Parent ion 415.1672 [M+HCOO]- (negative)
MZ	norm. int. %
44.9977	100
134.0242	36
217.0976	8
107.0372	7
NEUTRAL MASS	370.1693
FORMULA	C21H23FN2O3
PRECURSOR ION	C22H24FN2O5-
GROUPS	amide, tertiary amine, benzene ring, piperidine, aryl fluoride
SMILES	CC(c1ccccc1F)N1CCC(C(=O)Nc2ccc3c(c2)OCO3)CC1
INSTRUMENT	Orbitrap ID-X
COLLISION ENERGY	NCE 60%
